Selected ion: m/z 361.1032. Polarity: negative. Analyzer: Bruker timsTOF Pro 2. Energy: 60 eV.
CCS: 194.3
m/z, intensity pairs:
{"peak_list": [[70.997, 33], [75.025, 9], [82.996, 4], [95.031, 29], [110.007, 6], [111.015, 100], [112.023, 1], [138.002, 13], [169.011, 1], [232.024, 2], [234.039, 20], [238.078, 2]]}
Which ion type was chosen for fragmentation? [M-H]-
What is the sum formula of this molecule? C18H19FN2O3S
Give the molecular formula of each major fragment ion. 234.039 C12H9FNOS-, 111.015 C5H5NS-, 95.031 C6H4F-
How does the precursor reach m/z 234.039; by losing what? C6H9NO2
Structure, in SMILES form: c1(C(=O)NCC2CCOC2)sc(NC(=O)c2cccc(F)c2)cc1C
